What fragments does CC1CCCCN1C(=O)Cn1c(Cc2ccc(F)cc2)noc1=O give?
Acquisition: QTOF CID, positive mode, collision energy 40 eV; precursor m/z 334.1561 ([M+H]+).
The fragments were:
+ (<5%): [150.0596 [C8H7FN2+],134.0405,98.0972 [C6H12N+],83.0863 [C6H11+],83.0299]
++ (5-30%): [207.0573 [C10H8FN2O2+],191.0624 [C10H8FN2O+],146.0412,124.0567,100.1128 [C6H14N+]]
+++ (>30%): [163.0678 [C9H8FN2+],135.0491,109.0456 [C7H6F+]]
Collision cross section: 170.4
